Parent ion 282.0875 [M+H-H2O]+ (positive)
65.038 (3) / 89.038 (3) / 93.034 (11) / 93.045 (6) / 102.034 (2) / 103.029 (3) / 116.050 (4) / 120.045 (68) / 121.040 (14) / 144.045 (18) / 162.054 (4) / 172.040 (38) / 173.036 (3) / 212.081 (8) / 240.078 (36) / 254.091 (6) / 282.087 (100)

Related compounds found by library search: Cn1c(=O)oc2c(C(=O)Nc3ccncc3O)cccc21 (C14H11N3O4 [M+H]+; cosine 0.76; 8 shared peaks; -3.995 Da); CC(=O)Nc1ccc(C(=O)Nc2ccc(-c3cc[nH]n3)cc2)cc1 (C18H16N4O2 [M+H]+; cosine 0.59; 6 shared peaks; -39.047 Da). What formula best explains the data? C15H13N3O4. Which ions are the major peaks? 240.078 C13H10N3O2+, 172.040 C10H6NO2+, 120.045 C7H6NO+. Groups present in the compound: amide; lactam; benzene ring; pyridine. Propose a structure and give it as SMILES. O=C(CC1Oc2ccccc2NC1=O)Nc1cccnc1O. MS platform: Bruker timsTOF Pro 2. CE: 20/40/60 eV combined. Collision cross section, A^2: 157.2.
